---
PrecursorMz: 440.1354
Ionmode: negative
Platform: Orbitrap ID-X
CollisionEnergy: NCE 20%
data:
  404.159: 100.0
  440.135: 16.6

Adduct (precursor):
[M+Cl]-
Determine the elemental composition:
C21H22F3N3O2
Elemental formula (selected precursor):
C21H22ClF3N3O2-
Proposed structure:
O=C(CNC(=O)c1cccc(C(F)(F)F)c1)NC1CCN(Cc2ccccc2)C1
